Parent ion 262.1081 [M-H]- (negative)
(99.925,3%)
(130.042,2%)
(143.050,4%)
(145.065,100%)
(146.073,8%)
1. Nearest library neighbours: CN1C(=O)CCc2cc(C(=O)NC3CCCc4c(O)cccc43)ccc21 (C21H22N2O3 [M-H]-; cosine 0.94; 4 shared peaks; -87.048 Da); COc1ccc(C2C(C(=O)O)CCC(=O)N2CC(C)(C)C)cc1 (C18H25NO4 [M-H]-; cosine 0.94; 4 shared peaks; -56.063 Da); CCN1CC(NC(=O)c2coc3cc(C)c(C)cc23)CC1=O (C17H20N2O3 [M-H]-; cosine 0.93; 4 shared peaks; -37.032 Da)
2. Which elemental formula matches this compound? C14H17NO4
3. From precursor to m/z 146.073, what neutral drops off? C4H6NO3
4. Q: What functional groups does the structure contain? carboxylic acid, lactam, methoxy, benzene ring
5. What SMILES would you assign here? COc1ccc(C2C(C(=O)O)CCC(=O)N2C)cc1
6. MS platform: Orbitrap ID-X
7. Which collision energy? 60% (normalized)
